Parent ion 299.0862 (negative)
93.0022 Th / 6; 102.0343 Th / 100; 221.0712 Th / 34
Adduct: [M-H]-
Chemical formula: C16H16N2O2S
Formula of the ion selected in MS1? C16H15N2O2S-
Structure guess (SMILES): CCS(=O)(=O)c1ccc(NCc2ccc(C#N)cc2)cc1
Instrument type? Bruker timsTOF Pro 2
CE: 60 eV
Collision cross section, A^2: 187.1
